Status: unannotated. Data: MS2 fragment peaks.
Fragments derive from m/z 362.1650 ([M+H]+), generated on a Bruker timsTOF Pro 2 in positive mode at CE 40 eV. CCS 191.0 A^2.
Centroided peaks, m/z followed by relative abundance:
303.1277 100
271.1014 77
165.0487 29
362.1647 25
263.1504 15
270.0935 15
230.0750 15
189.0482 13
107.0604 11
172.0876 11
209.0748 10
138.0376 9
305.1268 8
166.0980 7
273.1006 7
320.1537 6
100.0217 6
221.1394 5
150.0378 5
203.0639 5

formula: C17H23N5O2S
name: N-{1-[2-(methoxymethyl)-6-methylpyrimidin-4-yl]-3-(4-methyl-1,3-thiazol-2-yl)pyrrolidin-3-yl}acetamide
smiles: c1c(C)nc(COC)nc1N1CCC(NC(C)=O)(c2nc(C)cs2)C1
